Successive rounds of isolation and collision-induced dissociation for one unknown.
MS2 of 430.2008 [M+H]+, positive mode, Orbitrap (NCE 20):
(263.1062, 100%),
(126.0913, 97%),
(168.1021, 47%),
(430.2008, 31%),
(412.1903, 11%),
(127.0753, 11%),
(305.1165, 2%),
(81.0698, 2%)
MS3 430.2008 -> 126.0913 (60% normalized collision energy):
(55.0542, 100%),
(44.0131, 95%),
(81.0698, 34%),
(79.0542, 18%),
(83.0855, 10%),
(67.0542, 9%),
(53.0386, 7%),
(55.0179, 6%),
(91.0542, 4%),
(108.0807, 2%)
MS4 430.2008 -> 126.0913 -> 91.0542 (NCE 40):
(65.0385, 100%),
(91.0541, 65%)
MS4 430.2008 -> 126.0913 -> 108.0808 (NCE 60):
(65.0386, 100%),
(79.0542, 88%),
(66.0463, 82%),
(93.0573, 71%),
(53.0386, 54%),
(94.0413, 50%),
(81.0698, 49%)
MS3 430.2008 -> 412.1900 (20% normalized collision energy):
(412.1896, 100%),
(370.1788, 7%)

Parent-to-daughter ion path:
C22H29ClN5O2+ -(C15H17ClN4O)-> C7H12NO+ -(H5NO)-> C7H7+
C22H29ClN5O2+ -(C15H17ClN4O)-> C7H12NO+ -(H2O)-> C7H10N+
C22H29ClN5O2+ -(H2O)-> C22H27ClN5O+
{"formula": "C22H28ClN5O2", "smiles": "CC(=O)NC1CCCC(C(=O)Nc2cc(-c3cnn4c3CC(C)(C)C4)c(Cl)cn2)C1"}
